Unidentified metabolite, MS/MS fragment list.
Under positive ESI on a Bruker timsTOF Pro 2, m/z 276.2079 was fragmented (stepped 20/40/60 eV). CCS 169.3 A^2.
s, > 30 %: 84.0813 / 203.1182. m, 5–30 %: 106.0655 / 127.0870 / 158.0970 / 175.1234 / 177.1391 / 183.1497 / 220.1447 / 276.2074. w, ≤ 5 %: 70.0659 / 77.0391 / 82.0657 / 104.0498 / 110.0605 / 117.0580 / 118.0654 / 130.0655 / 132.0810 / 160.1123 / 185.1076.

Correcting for [M+H]+, the parent compound comes out at 276.2079 - 1.0073 = 275.2006 Da.
Candidates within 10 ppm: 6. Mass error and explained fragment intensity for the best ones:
C13H26FN3O2 -1.0 ppm, 51%
C14H30NO2P -2.9 ppm, 42%
C16H25N3O +3.1 ppm, 97%
C9H22FN9 +8.7 ppm, 51%
C13H29N3OS -9.1 ppm, 51%
Fragment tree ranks C16H25N3O first (+3.1 ppm, RDBE 6).
Main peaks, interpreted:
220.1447 C12H18N3O+, loss of butene (C4H8)
203.1182 C12H15N2O+, loss of C4H11N
183.1497 C10H19N2O+, loss of C6H7N
177.1391 C11H17N2+, loss of C5H9NO
175.1234 C11H15N2+, loss of C5H11NO
127.0870 C6H11N2O+, loss of C10H15N
84.0813 C5H10N+, loss of C11H16N2O; tetrahydropyridinium (piperidine type)
Substructure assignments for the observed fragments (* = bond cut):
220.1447 *NC(=O)N1CCCC(Nc2ccccc2)C1
203.1182 *C(=O)N1CCCC(Nc2ccccc2)C1
183.1497 *C1CCCN(C(=O)NC(C)(C)C)C1
177.1391 *N1CCCC(Nc2ccccc2)C1
Match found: C16H25N3O / CC(C)(C)NC(=O)N1CCCC(Nc2ccccc2)C1
